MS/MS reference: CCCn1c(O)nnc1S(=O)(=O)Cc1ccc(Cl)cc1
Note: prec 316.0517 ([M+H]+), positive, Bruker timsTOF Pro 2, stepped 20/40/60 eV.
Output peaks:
89.038/0.10 = C7H5+;98.035/0.23 = C3H4N3O+;99.000/0.05;125.016/1.00 = C7H6Cl+;210.043/0.45;216.112/0.03;252.091/0.19
Ion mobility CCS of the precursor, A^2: 164.8
